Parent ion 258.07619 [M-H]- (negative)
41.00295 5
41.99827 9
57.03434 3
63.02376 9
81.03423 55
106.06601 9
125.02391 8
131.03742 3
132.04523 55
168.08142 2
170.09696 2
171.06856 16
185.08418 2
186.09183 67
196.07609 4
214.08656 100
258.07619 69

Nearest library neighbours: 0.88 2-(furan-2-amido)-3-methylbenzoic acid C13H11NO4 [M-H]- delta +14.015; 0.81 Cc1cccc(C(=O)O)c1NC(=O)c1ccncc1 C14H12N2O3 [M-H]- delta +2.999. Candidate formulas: C8H14N5O3P (+0.2 ppm), C9H14ClN5O2 (-0.5 ppm), C14H13NO4 (-3.8 ppm); 11 CHNOPSFCl formulas within 5 ppm. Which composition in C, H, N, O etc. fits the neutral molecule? C14H13NO4. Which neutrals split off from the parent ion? CO2 (carbon dioxide) to 214.08656. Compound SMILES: Cc1cccc(C(=O)O)c1NC(=O)c1ccoc1C. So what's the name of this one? 3-methyl-2-(2-methylfuran-3-amido)benzoic acid. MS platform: Orbitrap ID-X, MSn scans merged into one pseudo-MS2. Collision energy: stepped or merged NCE 20/30/40/60.
